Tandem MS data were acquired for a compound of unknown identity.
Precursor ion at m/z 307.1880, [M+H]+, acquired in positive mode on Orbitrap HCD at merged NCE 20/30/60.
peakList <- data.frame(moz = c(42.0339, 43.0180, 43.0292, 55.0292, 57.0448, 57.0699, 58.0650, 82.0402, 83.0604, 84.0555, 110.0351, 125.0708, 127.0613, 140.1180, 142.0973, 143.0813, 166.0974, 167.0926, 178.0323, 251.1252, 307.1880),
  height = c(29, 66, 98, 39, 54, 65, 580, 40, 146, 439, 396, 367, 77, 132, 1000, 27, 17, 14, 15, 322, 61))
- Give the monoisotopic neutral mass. 306.1804
- Which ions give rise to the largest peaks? 142.0973 C6H12N3O+, 125.0708 C6H9N2O+, 110.0351 C4H4N3O+, 84.0555 C3H6N3+, 58.0650 C3H8N+
- What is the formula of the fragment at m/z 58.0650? C3H8N+
- From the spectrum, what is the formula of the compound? C14H22N6O2
- Unsaturation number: 7
- Propose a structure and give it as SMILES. Cc1nc(C(C)(C)NC(=O)Nc2cnn(C(C)(C)C)c2)no1
